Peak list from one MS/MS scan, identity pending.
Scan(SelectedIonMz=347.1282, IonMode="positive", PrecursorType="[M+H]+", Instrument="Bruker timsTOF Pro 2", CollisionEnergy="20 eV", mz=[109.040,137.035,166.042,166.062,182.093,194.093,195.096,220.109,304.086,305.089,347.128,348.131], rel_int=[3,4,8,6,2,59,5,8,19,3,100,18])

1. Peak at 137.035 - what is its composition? C6H5N2O2+
2. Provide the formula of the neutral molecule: C17H19ClN4O2
3. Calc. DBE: 10
4. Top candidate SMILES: COc1cncc(C(=O)N2CCCN(c3ccccc3Cl)CC2)n1
5. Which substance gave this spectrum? 1-(2-chlorophenyl)-4-(6-methoxypyrazine-2-carbonyl)-1,4-diazepane
